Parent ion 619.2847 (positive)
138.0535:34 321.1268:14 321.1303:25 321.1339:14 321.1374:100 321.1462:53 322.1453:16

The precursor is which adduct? [2M+Na]+. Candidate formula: C15H20F2N2O2. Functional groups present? amide, pyridine, morpholine. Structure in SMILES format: CCC1(C)COCCN1C(=O)C(F)(F)c1ncccc1C. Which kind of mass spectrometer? Bruker timsTOF Pro 2. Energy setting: 60 eV. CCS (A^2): 238.5.
